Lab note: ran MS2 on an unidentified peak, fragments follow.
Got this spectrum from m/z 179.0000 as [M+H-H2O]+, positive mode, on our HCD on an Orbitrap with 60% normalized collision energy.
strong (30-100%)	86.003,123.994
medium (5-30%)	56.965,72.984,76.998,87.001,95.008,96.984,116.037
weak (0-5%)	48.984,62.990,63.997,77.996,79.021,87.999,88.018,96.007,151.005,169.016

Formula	C8H5ClN2O2
Smiles	O=C(O)c1ncn2cc(Cl)ccc12
